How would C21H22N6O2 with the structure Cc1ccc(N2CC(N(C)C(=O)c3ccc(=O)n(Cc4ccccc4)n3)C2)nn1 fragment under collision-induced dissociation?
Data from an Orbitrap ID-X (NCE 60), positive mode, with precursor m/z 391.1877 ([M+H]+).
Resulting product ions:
mass: [80.0491,91.0539,93.0444,107.0600,121.0757,122.0709,148.0866,185.0820]
height: [6,63,8,5,9,9,100,5]
